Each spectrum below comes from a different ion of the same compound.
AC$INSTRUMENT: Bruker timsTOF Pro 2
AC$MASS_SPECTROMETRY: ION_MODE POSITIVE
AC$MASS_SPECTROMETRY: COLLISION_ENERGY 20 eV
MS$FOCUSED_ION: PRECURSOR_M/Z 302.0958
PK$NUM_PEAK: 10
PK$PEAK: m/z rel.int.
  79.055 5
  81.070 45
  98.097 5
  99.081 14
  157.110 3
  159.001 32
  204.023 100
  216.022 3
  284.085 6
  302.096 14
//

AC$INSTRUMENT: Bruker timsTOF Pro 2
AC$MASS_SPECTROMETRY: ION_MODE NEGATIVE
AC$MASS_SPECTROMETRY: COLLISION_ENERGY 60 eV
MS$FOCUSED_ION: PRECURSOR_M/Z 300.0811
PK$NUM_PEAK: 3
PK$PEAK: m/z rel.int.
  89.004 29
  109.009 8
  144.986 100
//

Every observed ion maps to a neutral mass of 301.0885 from 302.0958 as [M+H]+, 301.0884 from 300.0811 as [M-H]-.
FORMULA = C14H17ClFNO3
FRAGMENTS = from the [M-H]- precursor, 144.986 C6H3ClFO-; 109.009 C6H2FO-
SMILES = CC(CO)(NC(=O)COc1ccc(Cl)c(F)c1)C1CC1
